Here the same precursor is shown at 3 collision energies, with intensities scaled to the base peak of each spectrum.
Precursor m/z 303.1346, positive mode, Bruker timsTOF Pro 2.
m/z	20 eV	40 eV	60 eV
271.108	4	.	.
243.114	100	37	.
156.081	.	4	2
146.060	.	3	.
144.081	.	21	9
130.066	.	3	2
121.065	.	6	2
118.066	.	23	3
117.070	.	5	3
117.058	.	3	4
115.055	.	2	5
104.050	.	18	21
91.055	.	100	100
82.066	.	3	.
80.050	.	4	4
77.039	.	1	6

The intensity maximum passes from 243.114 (C14H15N2O2+) at low energy to 91.055 (C7H7+) at high energy.
ADDUCT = [M+H]+
FORMULA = C16H18N2O4
NAME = 1-{3-[5-(hydroxymethyl)-1,2-oxazol-3-yl]azetidin-1-yl}-2-methoxy-2-phenylethan-1-one
SMILES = COC(C(=O)N1CC(c2cc(CO)on2)C1)c1ccccc1
